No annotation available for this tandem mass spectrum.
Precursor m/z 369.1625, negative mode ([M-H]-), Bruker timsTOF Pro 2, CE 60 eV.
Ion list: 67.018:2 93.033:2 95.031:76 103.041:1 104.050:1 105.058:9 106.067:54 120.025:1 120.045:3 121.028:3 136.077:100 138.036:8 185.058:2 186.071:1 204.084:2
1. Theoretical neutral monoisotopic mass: 370.1693
2. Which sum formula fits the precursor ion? C21H22FN2O3-
3. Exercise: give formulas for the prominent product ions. 136.077 C8H10NO-, 105.058 C7H7N-, 95.031 C6H4F-
4. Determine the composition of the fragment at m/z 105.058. C7H7N-
5. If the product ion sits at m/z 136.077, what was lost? C13H12FNO2
6. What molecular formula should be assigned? C21H23FN2O3
7. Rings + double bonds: 11
8. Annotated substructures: amide, methoxy, benzene ring, piperidine, aryl fluoride
9. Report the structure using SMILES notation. COCc1cccc(NC(=O)C2CCN(C(=O)c3ccc(F)cc3)CC2)c1
